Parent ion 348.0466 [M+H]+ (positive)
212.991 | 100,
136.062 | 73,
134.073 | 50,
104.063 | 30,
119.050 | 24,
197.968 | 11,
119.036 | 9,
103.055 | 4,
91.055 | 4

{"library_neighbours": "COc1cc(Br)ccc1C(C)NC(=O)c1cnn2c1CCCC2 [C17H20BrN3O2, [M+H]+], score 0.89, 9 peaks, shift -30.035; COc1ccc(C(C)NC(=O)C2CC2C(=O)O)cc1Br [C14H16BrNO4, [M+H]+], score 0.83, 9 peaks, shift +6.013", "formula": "C14H14BrN5O", "groups": "methoxy; benzene ring; imidazole; pyrimidine; aryl bromide", "smiles": "COc1cc(Br)ccc1C(C)Nc1ncnc2nc[nH]c12", "instrument": "Bruker timsTOF Pro 2", "collision_energy": "40 eV", "ccs": "172.3"}
